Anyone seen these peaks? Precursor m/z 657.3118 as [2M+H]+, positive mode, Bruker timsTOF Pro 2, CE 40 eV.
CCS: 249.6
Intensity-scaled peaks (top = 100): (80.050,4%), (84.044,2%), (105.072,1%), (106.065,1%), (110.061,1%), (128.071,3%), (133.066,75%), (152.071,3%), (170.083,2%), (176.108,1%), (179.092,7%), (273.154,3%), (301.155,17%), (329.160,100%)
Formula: C17H20N4O3
Smiles: Cc1cc(C)cc(C(=O)NC2CC(C(=O)O)CC2n2ccnn2)c1
